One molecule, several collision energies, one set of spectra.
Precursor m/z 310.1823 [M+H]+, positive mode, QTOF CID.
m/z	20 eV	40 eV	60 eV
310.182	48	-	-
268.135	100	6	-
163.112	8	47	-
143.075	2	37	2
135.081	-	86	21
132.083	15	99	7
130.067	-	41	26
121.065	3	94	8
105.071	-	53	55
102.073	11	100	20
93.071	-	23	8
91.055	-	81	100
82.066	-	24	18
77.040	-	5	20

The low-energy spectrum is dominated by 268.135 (C14H19FNO3+), the high-energy spectrum by 91.055 (C4H8FO+).
- Annotate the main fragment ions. 268.135 C14H19FNO3+; 143.075 C7H10FNO+; 132.083 C6H11FNO+; 130.067 C6H9FNO+; 105.071 C5H10FO+; 102.073 C5H9FN+; 93.071 C4H10FO+; 91.055 C4H8FO+
- Candidate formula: C17H24FNO3
- Structure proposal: Cc1ccc(C(C)C)c(OCC(=O)N2CC(F)CC2CO)c1
